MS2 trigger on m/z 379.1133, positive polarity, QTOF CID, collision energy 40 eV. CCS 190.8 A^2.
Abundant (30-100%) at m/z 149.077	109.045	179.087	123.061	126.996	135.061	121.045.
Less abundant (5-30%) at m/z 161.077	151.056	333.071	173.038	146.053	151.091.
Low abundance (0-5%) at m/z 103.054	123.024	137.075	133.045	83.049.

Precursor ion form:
[M+H]+
Deduce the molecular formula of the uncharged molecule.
C18H19FN2O4S
Functional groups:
ester; amide; benzene ring; thiazole; aryl fluoride
Structure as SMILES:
CCOC(=O)c1csc(NC(=O)C2(c3ccc(F)cc3)CCOCC2)n1
